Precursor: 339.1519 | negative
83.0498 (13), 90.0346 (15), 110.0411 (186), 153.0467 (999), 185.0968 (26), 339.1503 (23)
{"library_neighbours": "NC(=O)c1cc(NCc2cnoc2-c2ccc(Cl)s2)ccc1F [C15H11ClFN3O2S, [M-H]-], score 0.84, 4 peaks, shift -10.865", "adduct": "[M-H]-", "formula": "C20H21FN2O2", "smiles": "NC(=O)c1cc(NC(=O)C2CCCC2Cc2ccccc2)ccc1F", "instrument": "Bruker timsTOF Pro 2", "collision_energy": "40 eV", "ccs": "187.9"}
